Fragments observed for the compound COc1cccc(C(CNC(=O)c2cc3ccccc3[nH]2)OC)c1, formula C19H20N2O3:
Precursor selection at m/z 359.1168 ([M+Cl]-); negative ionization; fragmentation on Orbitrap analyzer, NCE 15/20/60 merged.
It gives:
41.9980 [14%] "CNO-"; 116.0499 [33%]; 132.0446 [3%]; 159.0556 [8%]; 323.1402 [100%] "C19H19N2O3-"
359.1169 [13%]
